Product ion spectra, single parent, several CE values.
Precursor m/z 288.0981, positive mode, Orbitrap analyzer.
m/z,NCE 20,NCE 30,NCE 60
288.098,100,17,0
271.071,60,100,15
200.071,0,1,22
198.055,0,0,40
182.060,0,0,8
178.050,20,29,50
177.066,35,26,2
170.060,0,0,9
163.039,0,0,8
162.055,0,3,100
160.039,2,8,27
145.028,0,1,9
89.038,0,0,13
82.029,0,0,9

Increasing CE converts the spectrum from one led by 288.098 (C14H14N3O4+) to one led by 162.055 (C9H8NO2+).
Q: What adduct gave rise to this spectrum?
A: [M+H]+
Q: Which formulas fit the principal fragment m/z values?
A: 271.071 C14H11N2O4+, 200.071 C12H10NO2+, 198.055 C12H8NO2+, 177.066 C9H9N2O2+, 162.055 C9H8NO2+, 160.039 C9H6NO2+, 89.038 C7H5+
Q: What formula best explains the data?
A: C14H13N3O4
Q: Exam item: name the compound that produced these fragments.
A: 4-(aminomethyl)-2-(2,6-dioxopiperidin-3-yl)isoindoline-1,3-dione
Q: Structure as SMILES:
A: NCc1cccc2c1C(=O)N(C1CCC(=O)NC1=O)C2=O
